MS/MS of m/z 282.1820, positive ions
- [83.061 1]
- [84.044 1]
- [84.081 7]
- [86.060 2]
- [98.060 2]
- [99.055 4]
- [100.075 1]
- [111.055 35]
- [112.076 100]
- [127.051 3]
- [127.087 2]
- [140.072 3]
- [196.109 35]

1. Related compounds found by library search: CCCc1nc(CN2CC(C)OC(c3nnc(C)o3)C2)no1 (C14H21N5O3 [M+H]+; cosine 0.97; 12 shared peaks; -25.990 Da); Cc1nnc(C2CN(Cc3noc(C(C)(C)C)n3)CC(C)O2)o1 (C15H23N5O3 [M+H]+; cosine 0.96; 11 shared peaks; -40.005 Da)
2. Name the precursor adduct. [M+H]+
3. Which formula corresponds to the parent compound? C14H23N3O3
4. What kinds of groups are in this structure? alcohol; tertiary amine; morpholine
5. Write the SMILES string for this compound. Cc1nnc(C2CN(CCC3(O)CCC3)CC(C)O2)o1
6. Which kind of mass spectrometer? Bruker timsTOF Pro 2
7. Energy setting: 40 eV
8. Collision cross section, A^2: 170.7
